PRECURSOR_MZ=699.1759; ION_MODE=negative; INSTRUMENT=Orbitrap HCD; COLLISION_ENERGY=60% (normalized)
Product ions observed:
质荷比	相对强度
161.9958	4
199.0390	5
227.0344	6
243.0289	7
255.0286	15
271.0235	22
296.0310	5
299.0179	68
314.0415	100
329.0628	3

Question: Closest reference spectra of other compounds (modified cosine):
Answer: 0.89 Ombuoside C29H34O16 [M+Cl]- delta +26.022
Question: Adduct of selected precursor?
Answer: [M+HCOO]-
Question: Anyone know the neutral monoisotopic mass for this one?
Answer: 654.1796
Question: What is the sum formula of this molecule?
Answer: C29H34O17
Question: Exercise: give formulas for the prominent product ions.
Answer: 314.0415 C16H10O7-, 296.0310 C16H8O6-
Question: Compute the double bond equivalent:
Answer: 13
Question: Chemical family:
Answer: Isoflavonoids / Isoflavonoid O-glycosides
Question: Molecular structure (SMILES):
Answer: COc1cc2occ(-c3ccc(OC4OC(COC5OC(CO)C(O)C(O)C5O)C(O)C(O)C4O)c(O)c3)c(=O)c2c(OC)c1O
